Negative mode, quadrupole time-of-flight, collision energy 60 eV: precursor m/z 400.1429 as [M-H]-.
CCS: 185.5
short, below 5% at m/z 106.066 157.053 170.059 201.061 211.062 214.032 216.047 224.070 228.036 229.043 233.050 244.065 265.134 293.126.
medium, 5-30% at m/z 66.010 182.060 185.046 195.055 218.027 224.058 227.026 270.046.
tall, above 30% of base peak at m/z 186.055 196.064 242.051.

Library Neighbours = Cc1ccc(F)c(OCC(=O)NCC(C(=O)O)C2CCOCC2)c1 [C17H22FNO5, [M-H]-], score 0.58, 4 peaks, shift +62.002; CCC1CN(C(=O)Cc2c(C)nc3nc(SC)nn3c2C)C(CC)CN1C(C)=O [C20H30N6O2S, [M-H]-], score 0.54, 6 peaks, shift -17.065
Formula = C17H22F3N5OS
Fragments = 242.051 C11H8N5S-, 233.050 C10H9N4OS-, 185.046 C9H5N4O-
Rdbe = 8
Smiles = CSc1nc2nc(C)c(CC(=O)N(CC(F)(F)F)C(C)C3CC3)c(C)n2n1
